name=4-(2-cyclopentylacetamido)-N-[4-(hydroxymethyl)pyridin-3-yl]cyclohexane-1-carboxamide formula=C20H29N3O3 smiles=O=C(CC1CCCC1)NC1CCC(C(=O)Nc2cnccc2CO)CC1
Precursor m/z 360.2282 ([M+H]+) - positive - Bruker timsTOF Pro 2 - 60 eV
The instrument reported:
78.0348	2 (C5H4N+)
80.0506	26 (C5H6N+)
81.0709	13 (C6H9+)
83.0864	9 (C6H11+)
107.0610	100 (C6H7N2+)
108.0816	4 (C7H10N+)
109.0654	4 (C7H9O+)
125.0707	3 (C6H9N2O+)
126.0917	63 (C7H12NO+)
128.1065	2 (C7H14NO+)
